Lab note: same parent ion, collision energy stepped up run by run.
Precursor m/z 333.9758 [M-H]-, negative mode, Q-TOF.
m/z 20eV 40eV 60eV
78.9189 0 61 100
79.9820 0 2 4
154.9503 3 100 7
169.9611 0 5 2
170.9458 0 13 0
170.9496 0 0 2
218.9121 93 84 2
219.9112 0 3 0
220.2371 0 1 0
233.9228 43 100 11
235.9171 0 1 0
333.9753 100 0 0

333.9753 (C11H13BrNO4S-) rules the low-energy spectrum, and 78.9189 (Br-) rules the high-energy one.
{"formula": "C11H14BrNO4S", "smiles": "CC(C)C(NS(=O)(=O)c1ccc(Br)cc1)C(=O)O"}
